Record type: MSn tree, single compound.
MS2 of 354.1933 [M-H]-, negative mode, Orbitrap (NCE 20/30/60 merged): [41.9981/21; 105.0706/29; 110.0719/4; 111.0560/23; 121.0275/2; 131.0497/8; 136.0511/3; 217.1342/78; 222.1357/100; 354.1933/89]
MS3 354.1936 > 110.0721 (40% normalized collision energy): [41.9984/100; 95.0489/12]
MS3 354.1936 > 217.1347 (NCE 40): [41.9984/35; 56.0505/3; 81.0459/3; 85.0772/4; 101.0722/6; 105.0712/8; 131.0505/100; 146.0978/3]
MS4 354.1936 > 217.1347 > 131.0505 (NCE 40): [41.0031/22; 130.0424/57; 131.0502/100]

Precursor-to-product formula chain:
C19H24N5O2- -(C14H16N2O2)-> C5H8N3-
C19H24N5O2- -(C6H7N3O)-> C13H17N2O- -(C4H10N2)-> C9H7O-
Molecular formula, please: C19H25N5O2. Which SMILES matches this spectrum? Cc1ccc(CC(=O)N2CCN(C(=O)Nc3cc(C)nn3C)CC2)cc1.
